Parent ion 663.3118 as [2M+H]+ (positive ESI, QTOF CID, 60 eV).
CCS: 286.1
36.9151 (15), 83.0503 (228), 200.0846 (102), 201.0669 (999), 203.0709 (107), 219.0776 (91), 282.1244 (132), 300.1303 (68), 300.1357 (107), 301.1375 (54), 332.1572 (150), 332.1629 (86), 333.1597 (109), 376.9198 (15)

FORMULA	C17H21N3O4
RDBE	9
GROUPS	amide, methoxy, benzene ring, pyrazole
SMILES	COc1ccc(-c2cc(C(=O)NC3COCCC3OC)[nH]n2)cc1
